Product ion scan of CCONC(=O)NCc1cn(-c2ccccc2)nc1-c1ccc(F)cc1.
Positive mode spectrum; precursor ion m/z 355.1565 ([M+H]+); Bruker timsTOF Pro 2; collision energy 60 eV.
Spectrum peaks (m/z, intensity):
strong (>30%): 163.0672 [C9H8FN2+] 249.0824 [C16H10FN2+] 148.0563 266.1089 [C16H13FN3+] 122.0409 77.0389 [C6H5+] 145.0767 146.0407 [C9H5FN+] 250.0888 104.0502 147.0474 130.0660
Collision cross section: 189.4
